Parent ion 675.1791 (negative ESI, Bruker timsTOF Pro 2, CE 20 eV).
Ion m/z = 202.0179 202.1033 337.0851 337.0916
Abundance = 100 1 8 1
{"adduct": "[2M-H]-", "formula": "C15H18N2O5S", "precursor_ion": "C30H35N4O10S2-", "fragments": "202.0179 C7H8NO4S-", "groups": "ester, phenol, methoxy, aniline nitrogen, sulfonamide, benzene ring", "smiles": "CCN(c1ccc(O)cc1)S(=O)(=O)c1cc(C(=O)OC)n(C)c1"}
